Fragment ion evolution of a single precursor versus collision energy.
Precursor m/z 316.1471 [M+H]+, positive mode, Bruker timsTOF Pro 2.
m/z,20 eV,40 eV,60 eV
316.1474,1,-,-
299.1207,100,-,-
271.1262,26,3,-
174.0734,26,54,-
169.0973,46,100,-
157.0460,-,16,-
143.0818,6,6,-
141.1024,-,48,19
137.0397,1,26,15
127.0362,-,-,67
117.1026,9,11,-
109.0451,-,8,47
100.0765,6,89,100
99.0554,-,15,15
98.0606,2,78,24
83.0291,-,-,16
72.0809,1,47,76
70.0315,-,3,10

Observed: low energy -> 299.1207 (C14H17F2N2O3+) base peak; high energy -> 100.0765 (C5H10NO+) base peak.
Q: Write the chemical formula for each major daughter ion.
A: 299.1207 C14H17F2N2O3+; 271.1262 C13H17F2N2O2+; 174.0734 C8H10F2NO+; 169.0973 C8H13N2O2+; 157.0460 C8H7F2O+; 141.1024 C7H13N2O+; 137.0397 C8H6FO+; 127.0362 C7H5F2+
Q: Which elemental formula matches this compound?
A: C14H19F2N3O3
Q: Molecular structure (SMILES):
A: CC(C)(CNC(=O)NCCOc1ccc(F)c(F)c1)C(N)=O
Q: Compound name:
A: 3-({[2-(3,4-difluorophenoxy)ethyl]carbamoyl}amino)-2,2-dimethylpropanamide
